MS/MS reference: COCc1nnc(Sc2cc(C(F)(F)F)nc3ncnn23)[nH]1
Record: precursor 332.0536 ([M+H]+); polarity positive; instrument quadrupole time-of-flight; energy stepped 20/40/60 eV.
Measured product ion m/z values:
mid: 177.981, 98.060, 272.022, 188.031, 116.070, 83.990, 189.038, 204.992, 213.039, 161.020. high: 232.003, 332.054.
CCS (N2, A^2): 168.5
